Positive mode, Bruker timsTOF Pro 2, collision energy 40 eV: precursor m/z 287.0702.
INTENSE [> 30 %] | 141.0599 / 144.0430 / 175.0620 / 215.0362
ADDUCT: [M+H-CH3OH]+
CANDIDATE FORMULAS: C10H18ClF3N4S (-0.4 ppm), C15H15ClN4O2 (+2.5 ppm), C12H19Cl2F3N2 (+4.4 ppm), C9H16F2N2O8 (+5.2 ppm), C11H19N4O3PS (-7.6 ppm); 75 CHNOPSFCl formulas within 10 ppm
FORMULA: C15H15ClN4O2
FRAGMENTS: 175.0620 C8H7N4O+
SMILES: n1cnc2onc(C)c2c1NCC(OC)c1ccc(Cl)cc1
